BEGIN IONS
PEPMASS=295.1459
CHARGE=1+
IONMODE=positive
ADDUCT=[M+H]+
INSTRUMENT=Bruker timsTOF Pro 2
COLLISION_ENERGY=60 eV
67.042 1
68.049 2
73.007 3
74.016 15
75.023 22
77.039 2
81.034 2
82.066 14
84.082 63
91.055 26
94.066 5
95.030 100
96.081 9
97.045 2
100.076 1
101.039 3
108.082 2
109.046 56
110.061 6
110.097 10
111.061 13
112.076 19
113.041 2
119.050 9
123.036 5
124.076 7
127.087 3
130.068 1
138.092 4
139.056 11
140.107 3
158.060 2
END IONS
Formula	C15H19FN2O3
Groups	amide, benzene ring, piperidine, aryl fluoride
Smiles	CC(Oc1ccc(F)cc1)C(=O)N1CCCC(C(N)=O)C1
